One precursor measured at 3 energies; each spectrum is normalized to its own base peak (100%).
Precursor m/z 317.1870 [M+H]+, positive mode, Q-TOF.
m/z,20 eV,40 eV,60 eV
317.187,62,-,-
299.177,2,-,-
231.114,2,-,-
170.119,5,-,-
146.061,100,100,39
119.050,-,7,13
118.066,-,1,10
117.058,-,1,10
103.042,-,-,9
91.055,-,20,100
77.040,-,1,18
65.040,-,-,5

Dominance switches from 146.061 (C9H8NO+) to 91.055 (C7H7+) across the collision energy range.
Determine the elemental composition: C18H24N2O3
Structure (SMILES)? COc1ccc(CN2CCOCC2C2CCCC2O)cc1C#N
Common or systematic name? 5-{[3-(2-hydroxycyclopentyl)morpholin-4-yl]methyl}-2-methoxybenzonitrile
